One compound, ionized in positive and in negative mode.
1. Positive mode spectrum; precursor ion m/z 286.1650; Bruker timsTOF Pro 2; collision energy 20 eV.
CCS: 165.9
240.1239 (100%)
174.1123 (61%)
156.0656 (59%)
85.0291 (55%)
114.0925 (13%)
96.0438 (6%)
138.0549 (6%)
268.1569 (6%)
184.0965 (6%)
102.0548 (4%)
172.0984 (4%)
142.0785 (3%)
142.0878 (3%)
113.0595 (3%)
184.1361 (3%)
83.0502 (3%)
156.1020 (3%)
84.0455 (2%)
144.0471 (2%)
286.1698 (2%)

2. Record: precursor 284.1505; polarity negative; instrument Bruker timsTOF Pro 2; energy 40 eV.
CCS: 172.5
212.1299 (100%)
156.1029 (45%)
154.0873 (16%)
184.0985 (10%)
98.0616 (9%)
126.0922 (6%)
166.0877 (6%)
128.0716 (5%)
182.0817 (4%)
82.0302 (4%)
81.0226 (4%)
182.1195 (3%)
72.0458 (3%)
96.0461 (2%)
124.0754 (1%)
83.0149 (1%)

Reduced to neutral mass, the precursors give 285.1577 from 286.1650 as [M+H]+; 285.1578 from 284.1505 as [M-H]-.
FORMULA	C14H23NO5
FRAGMENTS	from the [M-H]- precursor, 212.1299 C11H18NO3-; 184.0985 C9H14NO3-; 156.1029 C8H14NO2-; 154.0873 C8H12NO2-; 98.0616 C5H8NO-
SMILES	CCOC1CC1C(=O)N(CCC(=O)O)C1CCOCC1
NAME	3-[1-(2-ethoxycyclopropyl)-N-(oxan-4-yl)formamido]propanoic acid
